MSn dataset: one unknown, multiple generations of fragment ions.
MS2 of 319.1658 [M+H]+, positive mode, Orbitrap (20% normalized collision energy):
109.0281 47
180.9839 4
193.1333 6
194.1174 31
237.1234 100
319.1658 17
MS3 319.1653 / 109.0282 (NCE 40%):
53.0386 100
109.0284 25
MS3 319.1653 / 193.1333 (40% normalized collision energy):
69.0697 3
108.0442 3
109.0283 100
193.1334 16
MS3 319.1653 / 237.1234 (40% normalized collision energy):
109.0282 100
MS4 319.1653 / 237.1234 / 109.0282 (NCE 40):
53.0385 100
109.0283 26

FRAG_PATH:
C17H23N2O4+, minus C11H18N2O2 gives C6H5O2+
C17H23N2O4+, minus C6H6O3 gives C11H17N2O+
C17H23N2O4+, minus C5H6O gives C12H17N2O3+, minus C6H12N2O gives C6H5O2+
{"formula": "C17H22N2O4", "smiles": "Cc1ccc(C(=O)NCC(C)(C)CNC(=O)c2ccc(C)o2)o1", "name": "N-{2,2-dimethyl-3-[(5-methyl-2-furoyl)amino]propyl}-5-methyl-2-furamide"}
